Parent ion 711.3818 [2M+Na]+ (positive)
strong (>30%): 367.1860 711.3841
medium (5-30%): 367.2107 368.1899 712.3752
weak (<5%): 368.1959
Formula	C17H24N6O2
Fragments	367.1860 C17H24N6NaO2+
Instrument	Bruker timsTOF Pro 2
Collision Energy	20 eV
Ccs	286.6
